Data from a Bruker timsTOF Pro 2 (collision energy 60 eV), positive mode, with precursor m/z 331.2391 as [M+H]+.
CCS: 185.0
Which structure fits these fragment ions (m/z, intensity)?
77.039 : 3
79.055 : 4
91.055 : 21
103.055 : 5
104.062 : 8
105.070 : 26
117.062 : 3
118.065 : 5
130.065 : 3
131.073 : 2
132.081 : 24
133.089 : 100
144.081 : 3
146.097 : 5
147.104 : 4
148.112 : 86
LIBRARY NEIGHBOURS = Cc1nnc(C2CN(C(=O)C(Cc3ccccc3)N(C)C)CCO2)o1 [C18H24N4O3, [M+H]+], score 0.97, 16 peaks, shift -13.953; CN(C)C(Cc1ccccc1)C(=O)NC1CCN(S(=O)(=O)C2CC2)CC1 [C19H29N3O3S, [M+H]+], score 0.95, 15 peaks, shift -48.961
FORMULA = C20H30N2O2
RDBE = 7
GROUPS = amide, tertiary amine, benzene ring, pyrrolidine
SMILES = CCOC1CC2(CCN(C(=O)C(Cc3ccccc3)N(C)C)C2)C1
